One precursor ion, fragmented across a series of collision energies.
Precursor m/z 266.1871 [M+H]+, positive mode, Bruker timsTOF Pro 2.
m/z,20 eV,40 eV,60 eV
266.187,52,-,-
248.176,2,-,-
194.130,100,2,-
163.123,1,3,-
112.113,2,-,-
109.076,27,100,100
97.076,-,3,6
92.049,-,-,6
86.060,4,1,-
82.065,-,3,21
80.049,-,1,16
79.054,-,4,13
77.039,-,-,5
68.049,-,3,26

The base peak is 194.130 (C10H16N3O+) when the collision energy is low and 109.076 (C6H9N2+) when it is high.
1. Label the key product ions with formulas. 194.130 C10H16N3O+, 109.076 C6H9N2+, 82.065 C5H8N+, 80.049 C5H6N+, 79.054 C6H7+, 68.049 C4H6N+
2. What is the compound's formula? C14H23N3O2
3. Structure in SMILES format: Cc1cc(C)n(CC(=O)N2CC(C)OCC2(C)C)n1
4. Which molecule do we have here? 2-(3,5-dimethyl-1H-pyrazol-1-yl)-1-(2,5,5-trimethylmorpholin-4-yl)ethan-1-one
